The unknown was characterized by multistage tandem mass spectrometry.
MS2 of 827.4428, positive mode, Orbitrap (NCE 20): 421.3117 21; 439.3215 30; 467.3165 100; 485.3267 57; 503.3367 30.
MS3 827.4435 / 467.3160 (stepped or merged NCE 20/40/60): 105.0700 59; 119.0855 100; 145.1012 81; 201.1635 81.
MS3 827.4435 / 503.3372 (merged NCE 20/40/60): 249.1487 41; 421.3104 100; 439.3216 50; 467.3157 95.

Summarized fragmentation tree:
C42H67O16+, minus C12H24O12 gives C30H43O4+
C42H67O16+, minus C12H20O10 gives C30H47O6+
Q: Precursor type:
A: [M+H]+
Q: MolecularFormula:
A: C42H66O16
Q: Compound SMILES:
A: CC1(C)CCC2(C(=O)OC3OC(COC4OC(CO)C(O)C(O)C4O)C(O)C(O)C3O)CCC3(C)C(=CCC4C5(C)CCC(O)C(C)(C(=O)O)C5CCC43C)C2C1O
